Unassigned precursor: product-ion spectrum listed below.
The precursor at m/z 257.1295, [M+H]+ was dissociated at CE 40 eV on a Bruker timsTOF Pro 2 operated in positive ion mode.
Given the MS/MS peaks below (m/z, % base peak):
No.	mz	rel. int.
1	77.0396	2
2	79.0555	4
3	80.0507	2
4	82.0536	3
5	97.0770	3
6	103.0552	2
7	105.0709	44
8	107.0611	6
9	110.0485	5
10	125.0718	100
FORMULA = C15H16N2O2
GROUPS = amide, benzene ring, pyridine
SMILES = c1(=O)c(NC(=O)Cc2ccc(C)cc2)cccn1C
NAME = N-(1-methyl-2-oxo-1,2-dihydropyridin-3-yl)-2-(4-methylphenyl)acetamide
